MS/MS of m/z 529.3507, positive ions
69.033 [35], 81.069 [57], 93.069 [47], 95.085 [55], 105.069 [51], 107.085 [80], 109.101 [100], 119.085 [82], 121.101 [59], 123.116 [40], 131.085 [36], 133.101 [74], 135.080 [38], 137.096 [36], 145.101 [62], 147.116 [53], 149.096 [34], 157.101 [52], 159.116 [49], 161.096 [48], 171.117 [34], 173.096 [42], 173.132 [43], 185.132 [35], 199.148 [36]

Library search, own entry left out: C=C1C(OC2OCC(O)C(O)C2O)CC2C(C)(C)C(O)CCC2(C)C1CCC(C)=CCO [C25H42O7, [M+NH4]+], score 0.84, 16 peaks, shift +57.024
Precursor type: [M+H]+
What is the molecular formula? C32H48O6
Which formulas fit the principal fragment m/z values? 145.101 C11H13+; 133.101 C10H13+; 119.085 C9H11+; 109.101 C8H13+; 107.085 C8H11+
Which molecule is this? Alisol C monoacetate
Resolved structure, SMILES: CC(=O)OC(CC(C)C1=C2CC(O)C3C4(C)CCC(=O)C(C)(C)C4CCC3(C)C2(C)CC1=O)C1OC1(C)C
Genus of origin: Alisma
Instrument: Orbitrap ID-X
Which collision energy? 60% (normalized)
